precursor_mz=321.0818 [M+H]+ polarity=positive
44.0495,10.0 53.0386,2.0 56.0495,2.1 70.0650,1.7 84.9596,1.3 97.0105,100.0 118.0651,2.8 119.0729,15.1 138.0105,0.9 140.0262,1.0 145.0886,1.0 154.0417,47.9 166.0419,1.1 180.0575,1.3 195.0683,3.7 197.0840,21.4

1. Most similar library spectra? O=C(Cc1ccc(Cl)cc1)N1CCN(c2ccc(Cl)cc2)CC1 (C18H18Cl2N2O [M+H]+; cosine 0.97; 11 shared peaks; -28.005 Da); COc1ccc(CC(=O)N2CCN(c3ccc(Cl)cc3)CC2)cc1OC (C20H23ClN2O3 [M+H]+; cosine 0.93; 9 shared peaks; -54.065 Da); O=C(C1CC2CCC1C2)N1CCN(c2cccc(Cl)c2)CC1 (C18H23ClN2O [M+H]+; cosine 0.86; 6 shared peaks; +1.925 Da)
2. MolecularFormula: C16H17ClN2OS
3. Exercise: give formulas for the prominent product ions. 197.0840 C10H14ClN2+; 154.0417 C8H9ClN+; 97.0105 C5H5S+
4. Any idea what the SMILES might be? c1(N2CCN(C(=O)Cc3cccs3)CC2)cccc(Cl)c1
5. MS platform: Orbitrap ID-X
6. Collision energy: 60% (normalized)
